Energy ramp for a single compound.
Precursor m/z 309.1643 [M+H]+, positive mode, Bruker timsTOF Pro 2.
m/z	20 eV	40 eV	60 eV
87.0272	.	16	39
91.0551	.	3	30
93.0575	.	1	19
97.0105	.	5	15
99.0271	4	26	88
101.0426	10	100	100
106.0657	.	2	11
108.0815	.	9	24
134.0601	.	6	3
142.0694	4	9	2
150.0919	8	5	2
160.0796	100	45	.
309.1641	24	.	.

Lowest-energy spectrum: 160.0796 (C7H14NOS+) on top. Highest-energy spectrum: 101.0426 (C5H9S+) on top.
Fragments	160.0796 C7H14NOS+, 108.0815 C7H10N+, 106.0657 C7H8N+, 101.0426 C5H9S+, 99.0271 C5H7S+, 97.0105 C5H5S+, 93.0575 C6H7N+, 91.0551 C7H7+
Formula	C16H24N2O2S
Smiles	Cc1cccc(NC(=O)CC(C)NCC2(O)CCSC2)c1
